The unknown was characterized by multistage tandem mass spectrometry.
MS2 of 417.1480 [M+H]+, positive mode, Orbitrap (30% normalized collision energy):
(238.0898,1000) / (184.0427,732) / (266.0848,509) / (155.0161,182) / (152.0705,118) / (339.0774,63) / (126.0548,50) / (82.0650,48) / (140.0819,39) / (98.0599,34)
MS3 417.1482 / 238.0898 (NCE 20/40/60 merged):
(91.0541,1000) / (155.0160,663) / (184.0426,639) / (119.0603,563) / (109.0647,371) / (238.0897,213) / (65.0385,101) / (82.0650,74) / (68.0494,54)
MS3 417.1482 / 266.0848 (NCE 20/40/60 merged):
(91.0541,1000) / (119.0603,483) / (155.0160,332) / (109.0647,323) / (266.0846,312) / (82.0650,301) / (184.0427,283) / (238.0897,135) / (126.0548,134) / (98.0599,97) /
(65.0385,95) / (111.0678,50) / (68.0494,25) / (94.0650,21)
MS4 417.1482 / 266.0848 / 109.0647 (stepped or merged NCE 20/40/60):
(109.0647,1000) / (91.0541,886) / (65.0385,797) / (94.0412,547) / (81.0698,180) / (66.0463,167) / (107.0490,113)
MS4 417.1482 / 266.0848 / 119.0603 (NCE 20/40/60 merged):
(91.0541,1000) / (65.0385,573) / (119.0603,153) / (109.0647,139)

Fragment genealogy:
C21H25N2O5S+, minus C9H9NO3 gives C12H16NO2S+
C21H25N2O5S+, minus C8H9NO2 gives C13H16NO3S+, minus C6H7NO2S gives C7H9O+
FORMULA: C21H24N2O5S
SMILES: Cc1ccc(S(=O)(=O)N2CCC(C(=O)Nc3ccc4c(c3)OCCO4)CC2)cc1
